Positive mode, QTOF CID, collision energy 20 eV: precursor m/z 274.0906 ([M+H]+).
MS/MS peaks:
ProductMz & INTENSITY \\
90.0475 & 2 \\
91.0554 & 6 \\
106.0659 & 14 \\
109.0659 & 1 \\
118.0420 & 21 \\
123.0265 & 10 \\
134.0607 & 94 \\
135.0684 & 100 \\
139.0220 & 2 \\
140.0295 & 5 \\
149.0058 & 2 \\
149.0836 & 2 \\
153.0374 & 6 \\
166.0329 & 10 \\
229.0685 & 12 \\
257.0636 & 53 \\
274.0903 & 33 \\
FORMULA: C15H15NO2S
SMILES: COc1ccc(SCc2ccc(C(N)=O)cc2)cc1
